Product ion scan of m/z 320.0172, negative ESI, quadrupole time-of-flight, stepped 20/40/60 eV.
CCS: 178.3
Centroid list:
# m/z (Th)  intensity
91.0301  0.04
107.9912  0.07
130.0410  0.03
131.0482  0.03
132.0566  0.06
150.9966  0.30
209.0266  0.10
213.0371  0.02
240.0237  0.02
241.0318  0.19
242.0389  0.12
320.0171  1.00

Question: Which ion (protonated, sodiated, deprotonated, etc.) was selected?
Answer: [M-H]-
Question: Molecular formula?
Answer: C13H11N3O3S2
Question: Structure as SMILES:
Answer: c1ccc(NS(C)(=O)=O)cc1-c1noc(-c2ccsc2)n1
